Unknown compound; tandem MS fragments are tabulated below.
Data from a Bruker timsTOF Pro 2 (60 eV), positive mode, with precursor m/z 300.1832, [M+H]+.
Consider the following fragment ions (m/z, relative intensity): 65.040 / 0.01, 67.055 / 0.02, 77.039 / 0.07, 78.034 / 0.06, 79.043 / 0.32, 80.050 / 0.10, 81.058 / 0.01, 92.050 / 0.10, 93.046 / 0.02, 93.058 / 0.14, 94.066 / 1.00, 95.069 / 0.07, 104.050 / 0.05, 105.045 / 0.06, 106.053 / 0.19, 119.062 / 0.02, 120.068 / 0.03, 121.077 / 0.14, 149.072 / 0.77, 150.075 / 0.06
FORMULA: C16H21N5O
SMILES: CN(C)c1ccc(C(=O)N2CCC(c3nccn3C)C2)cn1
